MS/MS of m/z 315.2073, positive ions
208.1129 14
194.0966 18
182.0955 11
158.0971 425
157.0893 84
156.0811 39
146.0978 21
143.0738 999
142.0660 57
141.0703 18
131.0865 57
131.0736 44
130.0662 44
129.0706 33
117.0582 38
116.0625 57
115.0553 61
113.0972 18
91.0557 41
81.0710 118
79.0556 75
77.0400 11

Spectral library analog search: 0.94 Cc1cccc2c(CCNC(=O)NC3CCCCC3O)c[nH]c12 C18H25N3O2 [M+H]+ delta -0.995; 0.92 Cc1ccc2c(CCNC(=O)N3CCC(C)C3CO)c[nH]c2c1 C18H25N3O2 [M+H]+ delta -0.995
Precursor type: [M+H]+
What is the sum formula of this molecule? C19H26N2O2
Annotated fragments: 158.0971 C11H12N+, 157.0893 C11H11N+, 143.0738 C10H9N+, 142.0660 C10H8N+, 131.0736 C9H9N+, 115.0553 C9H7+, 81.0710 C6H9+, 79.0556 C6H7+
Characteristic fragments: 130.0662 = indolylmethyl (quinolinium)
Please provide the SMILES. COC1(C(=O)NCCc2c[nH]c3c(C)cccc23)CCCCC1
Q: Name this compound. 1-methoxy-N-[2-(7-methyl-1H-indol-3-yl)ethyl]cyclohexane-1-carboxamide
MS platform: Bruker timsTOF Pro 2
Energy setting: 60 eV
Collision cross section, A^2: 171.9
